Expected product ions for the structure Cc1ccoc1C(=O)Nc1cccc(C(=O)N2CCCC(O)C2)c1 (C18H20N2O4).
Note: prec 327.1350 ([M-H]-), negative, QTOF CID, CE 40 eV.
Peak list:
strong (>30%): 327.1335 227.0833 199.0881 175.0511 81.0342
medium (5-30%): 145.0418 98.0593
CCS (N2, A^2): 189.4
